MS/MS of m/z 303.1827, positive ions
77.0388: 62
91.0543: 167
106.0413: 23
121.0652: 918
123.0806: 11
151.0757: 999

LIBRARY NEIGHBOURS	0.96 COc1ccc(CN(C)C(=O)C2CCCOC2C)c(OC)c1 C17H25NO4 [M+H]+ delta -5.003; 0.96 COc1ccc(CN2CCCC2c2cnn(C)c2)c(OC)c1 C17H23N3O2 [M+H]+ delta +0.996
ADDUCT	[M+H]+
FORMULA	C16H22N4O2
PRECURSOR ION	C16H23N4O2+
SMILES	COc1ccc(CNCc2nnc3n2CCCC3)c(OC)c1
INSTRUMENT	Bruker timsTOF Pro 2
COLLISION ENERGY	40 eV
CCS	170.9
